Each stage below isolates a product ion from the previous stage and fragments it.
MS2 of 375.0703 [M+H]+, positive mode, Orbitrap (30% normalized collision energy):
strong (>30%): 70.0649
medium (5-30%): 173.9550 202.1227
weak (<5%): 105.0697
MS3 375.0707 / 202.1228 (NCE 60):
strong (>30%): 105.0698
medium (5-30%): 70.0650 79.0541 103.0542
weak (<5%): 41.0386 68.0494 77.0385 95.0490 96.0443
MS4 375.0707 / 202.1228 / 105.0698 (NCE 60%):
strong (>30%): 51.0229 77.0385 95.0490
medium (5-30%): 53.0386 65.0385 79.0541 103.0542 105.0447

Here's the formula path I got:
C18H20BrN2O2+, minus C5H4BrNO gives C13H16NO+, minus C5H7NO gives C8H9+
What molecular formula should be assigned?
C18H19BrN2O2
Molecular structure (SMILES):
Cc1cccc(CC(=O)N2CCC(Oc3ncccc3Br)C2)c1
